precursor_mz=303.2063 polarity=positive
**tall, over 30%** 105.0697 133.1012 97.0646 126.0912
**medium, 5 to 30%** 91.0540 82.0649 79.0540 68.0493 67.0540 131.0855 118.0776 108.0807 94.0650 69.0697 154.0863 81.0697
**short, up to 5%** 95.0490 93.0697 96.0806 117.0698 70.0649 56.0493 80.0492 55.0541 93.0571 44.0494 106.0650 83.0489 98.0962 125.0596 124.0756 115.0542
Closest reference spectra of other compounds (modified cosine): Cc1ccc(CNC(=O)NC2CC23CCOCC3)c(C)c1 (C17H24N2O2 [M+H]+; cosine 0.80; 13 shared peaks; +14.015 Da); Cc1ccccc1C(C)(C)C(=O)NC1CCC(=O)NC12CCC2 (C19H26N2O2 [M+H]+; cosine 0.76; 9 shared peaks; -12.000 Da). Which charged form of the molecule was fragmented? [M+H]+. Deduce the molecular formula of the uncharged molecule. C18H26N2O2. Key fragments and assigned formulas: 133.1012 C10H13+; 126.0912 C7H12NO+; 105.0697 C8H9+; 97.0646 C6H9O+; 91.0540 C7H7+; 82.0649 C5H8N+; 79.0540 C6H7+; 68.0493 C4H6N+. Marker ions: 91.0540 = benzyl/tropylium. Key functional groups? amide; secondary amine; benzene ring; pyrrolidine. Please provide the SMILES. CC(C)c1ccc(CNC(=O)C23CCOCC2CNC3)cc1. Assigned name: rac-(3aR,7aR)-N-{[4-(propan-2-yl)phenyl]methyl}-octahydropyrano[3,4-c]pyrrole-7a-carboxamide. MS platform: Orbitrap ID-X. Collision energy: NCE 60%.
